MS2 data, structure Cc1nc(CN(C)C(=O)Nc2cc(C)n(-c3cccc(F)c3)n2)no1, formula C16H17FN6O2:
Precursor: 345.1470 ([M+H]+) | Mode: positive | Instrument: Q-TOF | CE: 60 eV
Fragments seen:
major (>30%): 97.040 135.048 148.056 149.054 175.066 218.073
moderate (5-30%): 95.030 122.040 128.049 150.072 151.067 163.067
CCS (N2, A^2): 183.5
